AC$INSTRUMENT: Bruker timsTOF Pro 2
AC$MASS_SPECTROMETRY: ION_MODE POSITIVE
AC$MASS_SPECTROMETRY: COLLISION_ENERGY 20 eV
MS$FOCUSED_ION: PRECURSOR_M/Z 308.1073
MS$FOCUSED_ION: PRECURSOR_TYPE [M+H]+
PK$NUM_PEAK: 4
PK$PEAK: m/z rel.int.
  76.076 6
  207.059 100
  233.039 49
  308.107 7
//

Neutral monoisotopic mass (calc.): 307.0991. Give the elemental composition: C14H17N3O3S. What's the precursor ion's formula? C14H18N3O3S+. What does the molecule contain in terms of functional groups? alcohol, methoxy, urea, benzene ring, thiazole. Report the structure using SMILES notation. COc1ccc(-c2csc(NC(=O)NC(C)CO)n2)cc1. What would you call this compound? 3-(1-hydroxypropan-2-yl)-1-[4-(4-methoxyphenyl)-1,3-thiazol-2-yl]urea.
